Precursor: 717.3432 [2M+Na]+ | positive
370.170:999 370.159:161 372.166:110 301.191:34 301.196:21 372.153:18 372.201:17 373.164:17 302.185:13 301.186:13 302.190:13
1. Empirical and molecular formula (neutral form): C17H25N5OS
2. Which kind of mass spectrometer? Bruker timsTOF Pro 2
3. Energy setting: 20 eV
4. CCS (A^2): 255.7
